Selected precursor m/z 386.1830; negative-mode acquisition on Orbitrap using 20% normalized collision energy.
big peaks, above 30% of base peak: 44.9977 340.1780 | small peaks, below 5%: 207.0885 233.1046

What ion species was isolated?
[M+HCOO]-
Enter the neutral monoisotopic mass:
341.1852
Formula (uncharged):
C18H23N5O2
Functional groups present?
amide, urea, benzene ring, imidazole
Elucidated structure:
Cc1ccc(N2CCN(CC(=O)NCCCn3ccnc3)C2=O)cc1
